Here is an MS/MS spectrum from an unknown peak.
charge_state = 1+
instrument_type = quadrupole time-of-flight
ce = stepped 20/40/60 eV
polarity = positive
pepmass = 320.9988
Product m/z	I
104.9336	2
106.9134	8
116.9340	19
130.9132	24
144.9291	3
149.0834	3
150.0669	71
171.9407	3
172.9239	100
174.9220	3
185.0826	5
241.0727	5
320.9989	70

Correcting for [M+H]+, the parent compound comes out at 320.9988 - 1.0073 = 319.9915 Da.
Elemental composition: C12H9BrN4O2, +2.0 ppm, RDBE 10.
Major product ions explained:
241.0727 C12H9N4O2+, loss of hydrogen bromide (BrH)
185.0826 C10H9N4+, loss of C2HBrO2
172.9239 C5H2BrO2+, loss of C7H8N4
149.0834 C7H9N4+, loss of C5HBrO2
116.9340 C3H2Br+, loss of C9H8N4O2
Annotated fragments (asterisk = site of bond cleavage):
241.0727 *c1occc1C(=O)N=c1ccnc2n(C)[nH]cc1-2
172.9239 *C(=O)c1ccoc1Br
149.0834 *N=c1ccnc2n(C)[nH]cc1-2
The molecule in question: 2-bromo-N-{1-methyl-1H,2H,4H-pyrazolo[3,4-b]pyridin-4-ylidene}furan-3-carboxamide (C12H9BrN4O2), SMILES c1(=NC(=O)c2ccoc2Br)ccnc2n(C)[nH]cc1-2.
